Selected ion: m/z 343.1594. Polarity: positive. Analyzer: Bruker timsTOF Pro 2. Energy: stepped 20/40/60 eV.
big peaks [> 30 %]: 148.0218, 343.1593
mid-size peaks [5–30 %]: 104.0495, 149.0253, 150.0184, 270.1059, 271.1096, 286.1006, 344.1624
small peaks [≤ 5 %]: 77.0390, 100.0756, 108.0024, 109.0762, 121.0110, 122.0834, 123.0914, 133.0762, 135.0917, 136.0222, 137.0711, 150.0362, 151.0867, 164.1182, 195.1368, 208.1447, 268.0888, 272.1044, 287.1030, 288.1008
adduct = [M+H]+
fragments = 286.1006 C15H16N3OS+; 270.1059 C15H16N3S+; 164.1182 C9H14N3+; 151.0867 C8H11N2O+; 148.0218 C8H6NS+; 123.0914 C7H11N2+; 109.0762 C6H9N2+; 104.0495 C7H6N+
formula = C18H22N4OS
smiles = Cc1nn(Cc2nc3ccccc3s2)c(C)c1C1COCCN1C
